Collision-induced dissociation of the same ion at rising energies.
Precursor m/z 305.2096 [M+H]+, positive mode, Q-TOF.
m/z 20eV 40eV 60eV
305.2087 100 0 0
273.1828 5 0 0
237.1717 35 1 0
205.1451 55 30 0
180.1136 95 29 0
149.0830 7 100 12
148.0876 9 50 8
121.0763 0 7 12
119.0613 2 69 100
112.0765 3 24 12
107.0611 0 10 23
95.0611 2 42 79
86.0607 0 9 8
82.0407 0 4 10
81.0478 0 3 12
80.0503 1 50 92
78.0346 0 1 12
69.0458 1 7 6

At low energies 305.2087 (C15H25N6O+) dominates the spectrum; 119.0613 (C7H7N2+) does so at high energies.
Question: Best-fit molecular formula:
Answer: C15H24N6O
Question: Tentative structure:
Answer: COC1CC(c2ncc[nH]2)N(Cc2ncnn2CC(C)C)C1
Question: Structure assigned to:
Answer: 5-{[(4R)-2-(1H-imidazol-2-yl)-4-methoxypyrrolidin-1-yl]methyl}-1-(2-methylpropyl)-1H-1,2,4-triazole
